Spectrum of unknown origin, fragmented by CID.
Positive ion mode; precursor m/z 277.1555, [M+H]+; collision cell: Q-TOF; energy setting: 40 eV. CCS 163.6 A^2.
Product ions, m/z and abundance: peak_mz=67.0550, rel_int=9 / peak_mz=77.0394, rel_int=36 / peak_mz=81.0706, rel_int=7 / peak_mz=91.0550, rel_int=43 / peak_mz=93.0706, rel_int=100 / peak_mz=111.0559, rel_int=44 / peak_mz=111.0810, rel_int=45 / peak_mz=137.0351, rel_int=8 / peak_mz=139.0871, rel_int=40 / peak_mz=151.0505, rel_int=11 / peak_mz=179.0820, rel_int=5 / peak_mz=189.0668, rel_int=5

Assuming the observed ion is [M+H]+, M is 277.1555 - 1.0073 = 276.1482 Da.
Formula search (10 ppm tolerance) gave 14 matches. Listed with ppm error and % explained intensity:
C8H20N8OS +0.5 ppm, 98%
C15H20N2O3 +3.0 ppm, 100%
C9H21N6O2P +6.7 ppm, 93%
C8H17FN8O2 +8.6 ppm, 95%
Top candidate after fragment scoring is C15H20N2O3 at +3.0 ppm with RDBE 7.
Candidate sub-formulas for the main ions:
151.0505 C7H7N2O2+, loss of C8H14O
139.0871 C7H11N2O+, loss of C8H10O2
137.0351 C6H5N2O2+, loss of C9H16O
111.0810 C7H11O+, loss of C8H10N2O2
111.0559 C5H7N2O+, loss of C10H14O2
93.0706 C7H9+, loss of C8H12N2O3
91.0550 C7H7+, loss of C8H14N2O3
77.0394 C6H5+, loss of C9H16N2O3
67.0550 C5H7+, loss of C10H14N2O3
Our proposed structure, CCOc1cccnc1NC(=O)C1OCC2CCCC21, matches the formula C15H20N2O3.
